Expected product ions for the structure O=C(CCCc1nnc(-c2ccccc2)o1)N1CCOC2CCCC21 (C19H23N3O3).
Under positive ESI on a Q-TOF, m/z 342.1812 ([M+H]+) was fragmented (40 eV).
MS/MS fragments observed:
187.0873 [1000]; 215.0822 [919]; 105.0346 [210]; 128.1080 [80]; 161.0715 [28]; 119.0612 [24]; 77.0399 [21]
